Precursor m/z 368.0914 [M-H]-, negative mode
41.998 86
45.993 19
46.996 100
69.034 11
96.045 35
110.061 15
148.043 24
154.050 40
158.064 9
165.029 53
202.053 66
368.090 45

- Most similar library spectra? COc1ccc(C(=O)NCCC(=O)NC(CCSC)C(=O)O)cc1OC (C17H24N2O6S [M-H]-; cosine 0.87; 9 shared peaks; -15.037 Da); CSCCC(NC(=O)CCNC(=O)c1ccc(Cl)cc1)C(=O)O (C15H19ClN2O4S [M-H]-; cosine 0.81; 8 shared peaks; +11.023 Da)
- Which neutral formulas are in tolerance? C10H20ClN7O4S (+0.2 ppm), C10H17ClF5N5O2 (-1.1 ppm), C15H19N3O6S (-2.1 ppm), C16H20NO7P (+2.5 ppm), C13H13F2N7O4 (-2.8 ppm); 60 CHNOPSFCl formulas within 5 ppm
- Formula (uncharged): C15H19N3O6S
- Which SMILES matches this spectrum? CSCCC(NC(=O)CCNC(=O)c1ccc([N+](=O)[O-])cc1)C(=O)O
- Instrument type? Orbitrap ID-X, MSn scans merged into one pseudo-MS2
- Collision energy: merged NCE 20/30/40/60
